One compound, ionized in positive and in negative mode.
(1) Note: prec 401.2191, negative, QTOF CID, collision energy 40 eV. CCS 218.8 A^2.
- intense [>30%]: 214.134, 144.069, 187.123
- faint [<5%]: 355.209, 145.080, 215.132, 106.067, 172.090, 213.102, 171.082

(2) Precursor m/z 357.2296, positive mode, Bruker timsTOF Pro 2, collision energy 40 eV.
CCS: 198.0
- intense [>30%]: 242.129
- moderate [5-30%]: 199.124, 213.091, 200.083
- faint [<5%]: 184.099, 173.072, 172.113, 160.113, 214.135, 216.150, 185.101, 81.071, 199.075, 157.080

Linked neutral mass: 356.2209 from 401.2191 as [M+HCOO]-, 356.2223 from 357.2296 as [M+H]+
FORMULA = C20H28N4O2
FRAGMENTS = from the [M+HCOO]- precursor, 214.134 C13H16N3-, 187.123 C12H15N2-
SMILES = C1COCCCC1NC(=O)Nc1cnn(-c2cccc(C)c2)c1CCC
NAME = 3-[1-(3-methylphenyl)-5-propyl-1H-pyrazol-4-yl]-1-(oxepan-4-yl)urea
